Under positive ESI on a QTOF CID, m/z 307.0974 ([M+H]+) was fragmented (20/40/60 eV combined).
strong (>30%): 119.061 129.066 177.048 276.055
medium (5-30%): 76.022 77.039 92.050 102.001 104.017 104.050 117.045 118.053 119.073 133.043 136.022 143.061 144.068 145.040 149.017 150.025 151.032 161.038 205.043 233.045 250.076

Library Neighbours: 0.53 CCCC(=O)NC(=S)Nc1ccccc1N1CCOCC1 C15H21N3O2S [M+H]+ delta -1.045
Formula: C12H14N6O2S
Name: 3-methyl-1-{2-[(1-phenyl-1H-1,2,3,4-tetrazol-5-yl)sulfanyl]propanoyl}urea
Smiles: CNC(=O)NC(=O)C(C)Sc1nnnn1-c1ccccc1
